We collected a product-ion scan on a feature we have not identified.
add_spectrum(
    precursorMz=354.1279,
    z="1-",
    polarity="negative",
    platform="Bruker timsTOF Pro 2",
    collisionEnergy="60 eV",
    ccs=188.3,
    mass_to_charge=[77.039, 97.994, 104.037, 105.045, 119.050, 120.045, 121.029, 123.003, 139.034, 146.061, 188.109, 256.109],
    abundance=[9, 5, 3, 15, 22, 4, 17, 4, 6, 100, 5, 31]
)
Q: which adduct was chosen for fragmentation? [M-H]-
Suggest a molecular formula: C19H21N3O2S
Structural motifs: amide; benzene ring; piperidine; thiazole
Known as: 1-benzoyl-N-(4-cyclopropyl-1,3-thiazol-2-yl)piperidine-3-carboxamide
Structure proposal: O=C(Nc1nc(C2CC2)cs1)C1CCCN(C(=O)c2ccccc2)C1
